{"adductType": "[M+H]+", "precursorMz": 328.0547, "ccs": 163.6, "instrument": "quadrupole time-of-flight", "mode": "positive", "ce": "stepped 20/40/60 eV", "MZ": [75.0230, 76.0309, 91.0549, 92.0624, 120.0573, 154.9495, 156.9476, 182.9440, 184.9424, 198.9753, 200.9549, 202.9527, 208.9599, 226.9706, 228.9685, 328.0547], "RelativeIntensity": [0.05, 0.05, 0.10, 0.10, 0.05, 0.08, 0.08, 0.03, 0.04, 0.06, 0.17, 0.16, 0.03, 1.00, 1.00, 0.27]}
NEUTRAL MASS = 327.0470
PRECURSOR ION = C14H19BrNO3+
FRAGMENTS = 226.9706 C9H8BrO2+, 200.9549 C7H6BrO2+, 198.9753 C8H8BrO+, 182.9440 C7H4BrO+, 154.9495 C6H4Br+, 120.0573 C8H8O+, 92.0624 C7H8+, 91.0549 C7H7+
DIAGNOSTIC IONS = 91.0549 = benzyl/tropylium
FORMULA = C14H18BrNO3
RDBE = 6
GROUPS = alcohol, tertiary amine, benzene ring, piperidine, aryl bromide
SMILES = c1c(Br)c(CN2CCC(O)CC2)cc2c1OCCO2
NAME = 1-[(7-bromo-2,3-dihydro-1,4-benzodioxin-6-yl)methyl]piperidin-4-ol
